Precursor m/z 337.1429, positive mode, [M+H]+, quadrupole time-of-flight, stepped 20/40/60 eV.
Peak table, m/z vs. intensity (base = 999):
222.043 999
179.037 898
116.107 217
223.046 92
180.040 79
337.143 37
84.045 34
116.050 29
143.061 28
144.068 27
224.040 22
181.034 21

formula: C16H21ClN4O2
fragments: 222.043 C10H9ClN3O+, 179.037 C9H8ClN2+, 116.107 C6H14NO+, 84.045 C4H6NO+
groups: urea; benzene ring; imidazole; aryl chloride
smiles: CC1COCCCN1C(=O)NCc1nc2cccc(Cl)c2n1C
